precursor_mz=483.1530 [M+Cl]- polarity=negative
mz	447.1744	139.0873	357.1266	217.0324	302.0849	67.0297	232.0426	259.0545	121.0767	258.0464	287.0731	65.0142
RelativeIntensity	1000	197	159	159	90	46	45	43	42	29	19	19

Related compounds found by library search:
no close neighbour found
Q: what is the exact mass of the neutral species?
448.1835
Formulas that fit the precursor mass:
C21H23F3N6O2 (+0.3 ppm), C16H29FN8O2S2 (-0.7 ppm), C19H32ClF3O6 (-0.8 ppm), C18H32F4N2O2S2 (-1.2 ppm), C18H32N4O5S2 (+4.9 ppm); 103 CHNOPSFCl formulas within 5 ppm
Neutral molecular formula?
C21H23F3N6O2
Looking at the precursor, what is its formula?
C21H23ClF3N6O2-
Fragment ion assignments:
447.1744 C21H22F3N6O2-, 259.0545 C11H5F2N6-
Which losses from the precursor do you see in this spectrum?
ClH (hydrogen chloride) to 447.1744
What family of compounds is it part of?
Purines and purine derivatives
Canonical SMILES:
OC1CCC(Nc2ncc3nc(Nc4c(F)cc(F)cc4F)n(C4CCOC4)c3n2)CC1
Annotated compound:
Tanzisertib
Which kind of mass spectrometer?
Orbitrap ID-X
Collision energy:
merged NCE 15/20/60
